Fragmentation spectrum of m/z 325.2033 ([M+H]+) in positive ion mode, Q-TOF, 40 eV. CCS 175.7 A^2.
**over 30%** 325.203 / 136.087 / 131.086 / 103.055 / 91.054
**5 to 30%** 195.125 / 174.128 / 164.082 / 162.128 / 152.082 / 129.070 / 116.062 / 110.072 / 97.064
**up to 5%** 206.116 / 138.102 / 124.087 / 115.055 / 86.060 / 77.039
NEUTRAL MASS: 324.1950
PRECURSOR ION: C19H25N4O+
FRAGMENTS: 131.086 C10H11+, 103.055 C8H7+, 91.054 C7H7+
FORMULA: C19H24N4O
RDBE: 10
GROUPS: amide, benzene ring
SMILES: Cc1nnc2n1CC(C(=O)N(C)CC1(c3ccccc3)CC1)CC2
